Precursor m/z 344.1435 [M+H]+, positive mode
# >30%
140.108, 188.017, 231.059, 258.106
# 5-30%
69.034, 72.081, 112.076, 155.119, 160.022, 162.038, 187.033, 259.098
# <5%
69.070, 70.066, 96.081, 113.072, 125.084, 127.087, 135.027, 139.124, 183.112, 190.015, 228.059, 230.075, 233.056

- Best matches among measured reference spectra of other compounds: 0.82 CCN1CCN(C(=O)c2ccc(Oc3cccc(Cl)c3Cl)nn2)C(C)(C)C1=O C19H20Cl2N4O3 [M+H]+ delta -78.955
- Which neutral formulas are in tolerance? C18H21N3O2S (+2.3 ppm), C13H22ClN7S (+4.8 ppm), C10H17F4N7O2 (-5.1 ppm), C13H19F2N7S (-8.3 ppm), C11H26N3O5PS (+9.2 ppm); 60 CHNOPSFCl formulas within 10 ppm
- Elemental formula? C18H21N3O2S
- Can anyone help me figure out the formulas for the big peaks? 258.106 C14H16N3S+; 188.017 C10H6NOS+; 140.108 C8H14NO+
- Structure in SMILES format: CCN1CCN(C(=O)c2nc(-c3ccccc3)cs2)C(C)(C)C1=O
- Instrument: Bruker timsTOF Pro 2
- Which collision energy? 40 eV
- Collision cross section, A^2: 183.4
